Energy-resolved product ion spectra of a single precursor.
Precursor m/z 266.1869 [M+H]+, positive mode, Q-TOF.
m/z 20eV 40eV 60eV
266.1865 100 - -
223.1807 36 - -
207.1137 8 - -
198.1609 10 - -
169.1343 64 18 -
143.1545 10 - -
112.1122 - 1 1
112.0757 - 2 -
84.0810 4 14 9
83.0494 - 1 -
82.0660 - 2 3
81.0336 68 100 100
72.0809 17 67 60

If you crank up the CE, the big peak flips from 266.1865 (C14H24N3O2+) to 81.0336 (C5H5O+).
Q: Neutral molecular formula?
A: C14H23N3O2
Q: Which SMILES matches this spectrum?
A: CCN(C)CC1CCN(C(=O)NCc2ccco2)C1
